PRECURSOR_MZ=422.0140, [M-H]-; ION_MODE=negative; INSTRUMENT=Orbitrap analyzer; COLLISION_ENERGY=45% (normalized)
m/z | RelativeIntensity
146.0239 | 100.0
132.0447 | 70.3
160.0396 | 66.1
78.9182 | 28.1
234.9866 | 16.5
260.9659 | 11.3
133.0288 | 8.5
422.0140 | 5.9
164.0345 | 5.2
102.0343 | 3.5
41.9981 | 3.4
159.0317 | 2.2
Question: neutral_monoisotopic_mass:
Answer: 423.0219
Question: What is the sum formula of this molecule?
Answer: C20H14BrN3O3
Question: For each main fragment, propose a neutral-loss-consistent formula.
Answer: 260.9659 C11H6BrN2O-; 234.9866 C10H8BrN2-; 160.0396 C9H6NO2-; 146.0239 C8H4NO2-; 133.0288 C8H5O2-; 132.0447 C8H6NO-; 102.0343 C7H4N-; 78.9182 Br-
Question: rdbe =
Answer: 15
Question: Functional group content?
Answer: amide, imide, benzene ring, pyridine, aryl bromide
Question: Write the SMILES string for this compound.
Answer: Cc1cc(NC(=O)CN2C(=O)c3ccccc3C2=O)c2cc(Br)ccc2n1
